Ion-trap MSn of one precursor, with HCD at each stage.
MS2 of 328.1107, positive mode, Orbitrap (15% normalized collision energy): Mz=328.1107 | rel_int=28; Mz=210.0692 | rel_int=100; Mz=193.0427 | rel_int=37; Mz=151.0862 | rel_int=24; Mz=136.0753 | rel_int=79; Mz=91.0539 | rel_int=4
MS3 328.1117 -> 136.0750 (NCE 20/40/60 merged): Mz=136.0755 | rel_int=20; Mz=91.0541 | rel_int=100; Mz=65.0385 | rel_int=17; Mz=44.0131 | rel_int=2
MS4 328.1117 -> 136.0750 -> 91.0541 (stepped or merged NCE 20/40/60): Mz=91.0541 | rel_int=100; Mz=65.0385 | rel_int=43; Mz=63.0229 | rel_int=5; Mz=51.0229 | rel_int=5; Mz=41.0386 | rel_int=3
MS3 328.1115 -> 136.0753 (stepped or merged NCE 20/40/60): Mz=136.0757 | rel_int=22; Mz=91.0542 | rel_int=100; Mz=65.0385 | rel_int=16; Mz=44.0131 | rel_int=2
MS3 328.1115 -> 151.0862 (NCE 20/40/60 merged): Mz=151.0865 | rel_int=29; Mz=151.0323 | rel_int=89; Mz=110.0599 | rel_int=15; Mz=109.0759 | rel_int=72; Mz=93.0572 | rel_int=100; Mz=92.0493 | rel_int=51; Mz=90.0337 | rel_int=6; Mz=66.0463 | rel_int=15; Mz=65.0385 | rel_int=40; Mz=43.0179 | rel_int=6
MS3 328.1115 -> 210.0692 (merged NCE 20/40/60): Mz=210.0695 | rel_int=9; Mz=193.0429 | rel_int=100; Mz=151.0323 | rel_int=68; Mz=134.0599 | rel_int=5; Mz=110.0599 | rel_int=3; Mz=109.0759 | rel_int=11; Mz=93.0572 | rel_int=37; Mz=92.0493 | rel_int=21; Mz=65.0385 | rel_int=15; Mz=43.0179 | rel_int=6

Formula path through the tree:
C17H18N3O2S+ -(C9H8N2OS)-> C8H10NO+ -(CH3NO)-> C7H7+
C17H18N3O2S+ -(C9H7NOS)-> C8H11N2O+
C17H18N3O2S+ -(C8H6O)-> C9H12N3OS+
Question: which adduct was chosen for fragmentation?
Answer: [M+H]+
Question: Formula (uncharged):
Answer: C17H17N3O2S
Question: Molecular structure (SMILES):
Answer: CC(=O)Nc1cccc(NC(=S)NC(=O)Cc2ccccc2)c1
